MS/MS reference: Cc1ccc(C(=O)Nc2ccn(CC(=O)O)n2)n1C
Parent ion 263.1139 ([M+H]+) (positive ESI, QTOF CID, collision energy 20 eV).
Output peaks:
strong (>30%): 96.081 [C6H10N+] 122.061 [C7H8NO+] 263.114 [C12H15N4O3+]
medium (5-30%): 168.041 [C6H6N3O3+] 245.104 [C12H13N4O2+]
weak (<5%): 80.050 [C5H6N+] 81.058 [C5H7N+]
Collision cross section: 161.2
